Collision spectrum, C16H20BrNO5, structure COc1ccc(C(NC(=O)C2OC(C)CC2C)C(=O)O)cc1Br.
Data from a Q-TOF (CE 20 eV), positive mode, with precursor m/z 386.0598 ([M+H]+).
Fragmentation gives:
abundant (30-100%): 242.965
less abundant (5-30%): 99.081 164.047
low abundance (0-5%): 340.056 213.985
Collision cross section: 182.3
